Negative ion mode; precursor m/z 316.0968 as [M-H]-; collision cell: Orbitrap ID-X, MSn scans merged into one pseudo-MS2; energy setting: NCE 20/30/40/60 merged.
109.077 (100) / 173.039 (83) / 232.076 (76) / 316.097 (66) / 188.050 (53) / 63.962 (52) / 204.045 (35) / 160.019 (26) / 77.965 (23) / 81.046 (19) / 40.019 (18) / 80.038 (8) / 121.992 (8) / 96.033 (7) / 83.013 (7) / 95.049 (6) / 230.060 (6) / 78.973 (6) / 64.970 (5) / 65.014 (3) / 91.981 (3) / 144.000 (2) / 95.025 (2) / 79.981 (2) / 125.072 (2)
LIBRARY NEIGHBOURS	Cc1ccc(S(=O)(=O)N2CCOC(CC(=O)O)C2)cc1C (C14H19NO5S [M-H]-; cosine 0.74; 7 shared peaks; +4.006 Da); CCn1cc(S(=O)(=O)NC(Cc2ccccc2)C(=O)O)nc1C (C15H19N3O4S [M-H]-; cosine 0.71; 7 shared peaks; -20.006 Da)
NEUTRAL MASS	317.1045
CANDIDATE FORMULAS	C12H19N3O5S (-1.5 ppm), C11H25FNO2PS2 (-2.4 ppm), C18H17F2NS (-2.8 ppm), C10H16ClF4N5 (+3.3 ppm), C14H20ClNO5 (+3.4 ppm); 28 CHNOPSFCl formulas within 5 ppm
FORMULA	C12H19N3O5S
SMILES	c1(C)nc(S(=O)(=O)N2CCOC(CC(=O)O)C2)cn1CC
